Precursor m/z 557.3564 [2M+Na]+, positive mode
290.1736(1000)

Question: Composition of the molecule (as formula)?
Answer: C15H25NO3
Question: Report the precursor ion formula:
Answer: C30H50N2NaO6+
Question: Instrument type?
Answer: Bruker timsTOF Pro 2
Question: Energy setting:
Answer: 40 eV
Question: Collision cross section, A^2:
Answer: 237.6
